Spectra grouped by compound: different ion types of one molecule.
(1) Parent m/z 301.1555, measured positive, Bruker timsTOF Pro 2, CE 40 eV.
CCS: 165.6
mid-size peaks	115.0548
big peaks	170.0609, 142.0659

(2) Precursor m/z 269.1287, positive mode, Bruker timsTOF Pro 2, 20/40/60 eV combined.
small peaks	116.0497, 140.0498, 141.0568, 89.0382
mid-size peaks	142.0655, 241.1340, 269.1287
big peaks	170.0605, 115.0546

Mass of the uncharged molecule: 300.1482 from 301.1555 as [M+H]+; 300.1476 from 269.1287 as [M+H-CH3OH]+.
Formula: C17H20N2O3
Can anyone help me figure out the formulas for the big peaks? from the [M+H]+ precursor, 170.0609 C11H8NO+, 142.0659 C10H8N+
Deduced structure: COC(=O)C(C)(C)N(C)C(=O)c1cccc2ccc(C)nc12
